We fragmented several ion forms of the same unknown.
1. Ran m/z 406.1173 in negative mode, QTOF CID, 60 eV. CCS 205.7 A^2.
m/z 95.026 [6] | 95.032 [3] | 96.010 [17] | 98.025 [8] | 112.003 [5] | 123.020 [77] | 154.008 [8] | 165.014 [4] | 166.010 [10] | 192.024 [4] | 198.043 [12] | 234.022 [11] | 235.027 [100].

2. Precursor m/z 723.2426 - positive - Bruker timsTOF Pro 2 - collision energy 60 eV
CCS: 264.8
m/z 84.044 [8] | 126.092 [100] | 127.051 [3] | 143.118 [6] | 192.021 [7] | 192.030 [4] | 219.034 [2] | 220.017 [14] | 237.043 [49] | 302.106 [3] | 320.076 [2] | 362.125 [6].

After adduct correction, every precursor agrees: 361.1191 from 406.1173 as [M+HCOO]-, 361.1177 from 723.2426 as [2M+H]+.
- Give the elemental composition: C18H20ClN3O3
- Which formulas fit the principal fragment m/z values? from the [2M+H]+ precursor, 237.043 C11H10ClN2O2+, 220.017 C11H7ClNO2+, 192.021 C10H7ClNO+, 126.092 C7H12NO+, 84.044 C4H6NO+
- SMILES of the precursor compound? n1c(CC(=O)NC2CC(=O)N(C(C)C)C2)coc1-c1ccc(Cl)cc1
